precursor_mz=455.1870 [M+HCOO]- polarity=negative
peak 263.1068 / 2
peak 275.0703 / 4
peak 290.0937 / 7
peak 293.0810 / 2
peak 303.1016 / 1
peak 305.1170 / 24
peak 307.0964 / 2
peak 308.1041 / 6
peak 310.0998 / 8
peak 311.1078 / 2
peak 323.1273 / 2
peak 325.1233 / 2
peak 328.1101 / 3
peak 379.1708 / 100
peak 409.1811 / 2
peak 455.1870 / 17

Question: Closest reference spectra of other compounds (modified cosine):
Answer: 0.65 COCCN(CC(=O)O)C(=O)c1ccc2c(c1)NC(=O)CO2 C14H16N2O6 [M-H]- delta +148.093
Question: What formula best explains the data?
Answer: C22H28F2O5
Question: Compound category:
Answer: Lipids and lipid-like molecules > Steroids and steroid derivatives > Hydroxysteroids
Question: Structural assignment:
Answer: CC1CC2C3CC(F)C4=CC(=O)C=CC4(C)C3(F)C(O)CC2(C)C1(O)C(=O)CO
Question: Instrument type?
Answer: Orbitrap ID-X, MSn scans merged into one pseudo-MS2
Question: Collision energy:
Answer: stepped or merged NCE 15/20/30/40/60
